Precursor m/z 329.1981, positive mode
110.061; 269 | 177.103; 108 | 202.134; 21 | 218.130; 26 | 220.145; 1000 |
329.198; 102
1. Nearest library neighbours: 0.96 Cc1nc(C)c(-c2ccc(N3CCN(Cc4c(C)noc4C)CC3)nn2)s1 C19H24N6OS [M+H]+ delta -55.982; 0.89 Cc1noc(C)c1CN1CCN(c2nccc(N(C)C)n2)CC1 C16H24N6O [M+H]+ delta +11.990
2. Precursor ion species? [M+H]+
3. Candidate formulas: C11H24N10S (+0.6 ppm), C18H24N4O2 (+2.7 ppm), C12H26F2N4O4 (-4.2 ppm), C13H22F2N8 (-8.3 ppm); 29 CHNOPSFCl formulas within 10 ppm
4. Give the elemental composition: C18H24N4O2
5. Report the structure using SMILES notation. CCc1ccnc(C(=O)N2CCN(Cc3c(C)noc3C)CC2)c1
6. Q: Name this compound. 1-[(3,5-dimethyl-1,2-oxazol-4-yl)methyl]-4-(4-ethylpyridine-2-carbonyl)piperazine
7. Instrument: Bruker timsTOF Pro 2
8. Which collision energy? 20 eV
9. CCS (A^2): 179.9
